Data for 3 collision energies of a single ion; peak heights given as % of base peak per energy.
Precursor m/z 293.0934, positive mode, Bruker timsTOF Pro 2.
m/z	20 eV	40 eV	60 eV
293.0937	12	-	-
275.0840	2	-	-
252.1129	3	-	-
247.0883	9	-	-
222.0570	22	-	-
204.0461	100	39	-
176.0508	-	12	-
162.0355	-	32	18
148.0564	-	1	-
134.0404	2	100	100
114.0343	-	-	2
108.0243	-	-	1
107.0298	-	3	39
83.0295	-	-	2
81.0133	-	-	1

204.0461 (C11H7FNO2+) rules the low-energy spectrum, and 134.0404 (C8H5FN+) rules the high-energy one.
1. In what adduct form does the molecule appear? [M+H]+
2. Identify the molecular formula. C14H13FN2O4
3. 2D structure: c1(F)ccccc1-c1nc(C(=O)N(C)CC(=O)O)c(C)o1
